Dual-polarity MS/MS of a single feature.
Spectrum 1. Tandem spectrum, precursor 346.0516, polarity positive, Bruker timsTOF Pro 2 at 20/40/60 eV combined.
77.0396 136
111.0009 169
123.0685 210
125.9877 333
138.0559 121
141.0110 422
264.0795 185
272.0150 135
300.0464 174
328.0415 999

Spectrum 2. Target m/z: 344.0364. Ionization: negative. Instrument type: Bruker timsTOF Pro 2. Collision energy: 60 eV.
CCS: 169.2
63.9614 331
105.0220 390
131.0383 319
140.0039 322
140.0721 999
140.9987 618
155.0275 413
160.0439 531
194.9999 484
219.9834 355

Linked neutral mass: 345.0443 from 346.0516 as [M+H]+, 345.0437 from 344.0364 as [M-H]-
Suggest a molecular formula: C14H16ClNO5S
Assign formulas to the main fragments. from the [M+H]+ precursor, 328.0415 C14H15ClNO4S+; 300.0464 C13H15ClNO3S+; 141.0110 C7H6ClO+; 123.0685 C7H9NO+; 111.0009 C6H4Cl+
What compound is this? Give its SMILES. C1CC2CC(C(=O)O)C1N2S(=O)(=O)c1cc(OC)ccc1Cl
